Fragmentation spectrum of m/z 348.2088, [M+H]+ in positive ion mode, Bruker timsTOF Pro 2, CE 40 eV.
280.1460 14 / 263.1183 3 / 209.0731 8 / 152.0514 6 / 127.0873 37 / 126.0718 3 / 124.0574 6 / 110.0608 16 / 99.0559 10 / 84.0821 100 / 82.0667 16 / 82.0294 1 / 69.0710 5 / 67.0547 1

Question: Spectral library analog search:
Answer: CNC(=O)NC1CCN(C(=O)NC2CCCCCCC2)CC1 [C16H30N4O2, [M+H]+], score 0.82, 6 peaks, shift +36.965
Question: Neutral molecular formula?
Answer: C19H26FN3O2
Question: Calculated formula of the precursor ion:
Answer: C19H27FN3O2+
Question: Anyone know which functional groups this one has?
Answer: amide; tertiary amine; benzene ring; piperidine; aryl fluoride; prenyl
Question: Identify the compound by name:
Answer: N'-(3-fluoro-4-methylphenyl)-N-[1-(3-methylbut-2-en-1-yl)piperidin-4-yl]ethanediamide
Question: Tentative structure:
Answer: CC(C)=CCN1CCC(NC(=O)C(=O)Nc2ccc(C)c(F)c2)CC1
